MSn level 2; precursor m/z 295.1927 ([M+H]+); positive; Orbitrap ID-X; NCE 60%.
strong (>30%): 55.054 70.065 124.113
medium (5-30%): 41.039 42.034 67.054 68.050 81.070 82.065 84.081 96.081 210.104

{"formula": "C18H22N4", "smiles": "c1ccc(-c2cnc(NC3CCN(C4CC4)CC3)cn2)cc1", "name": "N-(1-cyclopropylpiperidin-4-yl)-5-phenylpyrazin-2-amine"}
